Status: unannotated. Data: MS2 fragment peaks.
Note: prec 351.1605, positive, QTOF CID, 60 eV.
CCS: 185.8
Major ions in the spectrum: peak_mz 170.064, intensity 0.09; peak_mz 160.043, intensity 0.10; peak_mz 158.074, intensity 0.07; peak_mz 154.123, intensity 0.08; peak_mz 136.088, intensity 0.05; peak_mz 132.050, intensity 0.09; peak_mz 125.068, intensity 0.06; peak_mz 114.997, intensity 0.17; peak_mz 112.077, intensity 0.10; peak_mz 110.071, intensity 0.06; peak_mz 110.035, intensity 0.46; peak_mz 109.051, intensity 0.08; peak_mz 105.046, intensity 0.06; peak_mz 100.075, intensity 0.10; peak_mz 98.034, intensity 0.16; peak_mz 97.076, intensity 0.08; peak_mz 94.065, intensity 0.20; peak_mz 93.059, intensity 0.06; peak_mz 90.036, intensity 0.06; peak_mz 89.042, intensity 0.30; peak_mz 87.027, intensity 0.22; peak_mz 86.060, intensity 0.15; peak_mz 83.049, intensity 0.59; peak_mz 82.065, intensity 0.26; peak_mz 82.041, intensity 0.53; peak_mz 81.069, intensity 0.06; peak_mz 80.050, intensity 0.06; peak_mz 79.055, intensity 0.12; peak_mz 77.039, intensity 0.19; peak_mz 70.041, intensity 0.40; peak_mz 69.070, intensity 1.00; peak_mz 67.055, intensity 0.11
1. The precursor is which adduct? [M+H]+
2. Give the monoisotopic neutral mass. 350.1525
3. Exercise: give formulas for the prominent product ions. 94.065 C6H8N+; 89.042 C4H9S+; 87.027 C4H7S+; 83.049 C5H7O+; 82.065 C5H8N+; 82.041 C3H4N3+; 70.041 C2H4N3+; 69.070 C5H9+
4. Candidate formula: C15H22N6O2S
5. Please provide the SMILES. C1CCCC1NC(=O)C(Sc1nnc(Cn2cncn2)o1)C(C)C
